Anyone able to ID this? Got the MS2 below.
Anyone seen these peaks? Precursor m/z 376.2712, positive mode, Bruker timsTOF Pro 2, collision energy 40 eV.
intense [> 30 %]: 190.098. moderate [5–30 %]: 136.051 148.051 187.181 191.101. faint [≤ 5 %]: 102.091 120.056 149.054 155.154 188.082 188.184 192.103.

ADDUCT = [M+H]+
FORMULA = C20H33N5O2
SMILES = CCCC1CN(C(=O)Nc2cccnc2N2CCCC2)CCN1CCOC
